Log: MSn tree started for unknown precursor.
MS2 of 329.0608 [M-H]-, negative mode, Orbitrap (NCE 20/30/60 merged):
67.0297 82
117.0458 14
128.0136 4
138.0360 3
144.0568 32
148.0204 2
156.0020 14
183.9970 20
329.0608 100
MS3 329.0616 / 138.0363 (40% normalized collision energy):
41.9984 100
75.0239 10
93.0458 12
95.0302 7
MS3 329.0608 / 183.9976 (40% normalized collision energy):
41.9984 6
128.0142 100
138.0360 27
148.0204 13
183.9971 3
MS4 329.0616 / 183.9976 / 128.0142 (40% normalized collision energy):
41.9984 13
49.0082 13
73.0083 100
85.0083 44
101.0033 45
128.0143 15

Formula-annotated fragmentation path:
C16H11ClFN4O-, minus C8H7N3 gives C8H4ClFNO-, minus ClFH2 gives C8H2NO-
1. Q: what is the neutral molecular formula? C16H12ClFN4O
2. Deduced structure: O=C(NCc1ccc(F)c(Cl)c1)c1ccc(-n2cccn2)nc1
